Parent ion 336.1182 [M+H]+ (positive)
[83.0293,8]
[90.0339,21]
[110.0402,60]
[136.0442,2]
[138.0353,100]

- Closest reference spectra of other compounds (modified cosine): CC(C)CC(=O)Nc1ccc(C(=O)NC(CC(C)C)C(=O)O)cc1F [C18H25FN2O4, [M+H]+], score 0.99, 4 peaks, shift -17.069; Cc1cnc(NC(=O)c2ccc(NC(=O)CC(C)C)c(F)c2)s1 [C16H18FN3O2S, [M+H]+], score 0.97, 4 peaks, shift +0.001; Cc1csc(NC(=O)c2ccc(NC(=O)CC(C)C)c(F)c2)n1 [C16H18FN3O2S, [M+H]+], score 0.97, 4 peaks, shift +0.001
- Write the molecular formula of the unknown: C16H18FN3O2S
- Fragment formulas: 138.0353 C7H5FNO+, 110.0402 C6H5FN+, 90.0339 C6H4N+
- Functional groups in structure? amide; benzene ring; thiazole; aryl fluoride
- Structure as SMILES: CC(C)CC(=O)Nc1ccc(C(=O)N(C)c2nccs2)cc1F
- Title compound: 3-fluoro-N-methyl-4-(3-methylbutanamido)-N-(1,3-thiazol-2-yl)benzamide
- MS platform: Bruker timsTOF Pro 2
- CE: 60 eV
- CCS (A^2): 185.6
